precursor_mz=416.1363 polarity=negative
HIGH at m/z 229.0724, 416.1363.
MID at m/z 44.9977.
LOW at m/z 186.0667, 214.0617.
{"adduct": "[M-H]-", "neutral_mass": "417.1437", "formula": "C22H19N5O4", "precursor_ion": "C22H18N5O4-", "fragments": "229.0724 C11H9N4O2-", "smiles": "CC1(c2cccc(-c3noc(CN4CCc5ccccc5C4=O)n3)c2)NC(=O)NC1=O", "instrument": "Orbitrap ID-X", "collision_energy": "20% (normalized)"}
